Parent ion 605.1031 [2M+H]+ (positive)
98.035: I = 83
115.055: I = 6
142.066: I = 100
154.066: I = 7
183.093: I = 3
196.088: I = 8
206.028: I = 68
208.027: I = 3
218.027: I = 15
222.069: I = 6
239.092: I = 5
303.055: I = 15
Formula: C13H10N4O3S
Fragments: 218.027 C11H8NO2S+; 154.066 C11H8N+; 142.066 C10H8N+; 98.035 C3H4N3O+
Groups: aniline nitrogen, sulfonamide, benzene ring
Smiles: O=c1nc(CN2c3cccc4cccc(c34)S2(=O)=O)[nH][nH]1
Instrument: Bruker timsTOF Pro 2
Collision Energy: 60 eV
Ccs: 228.5
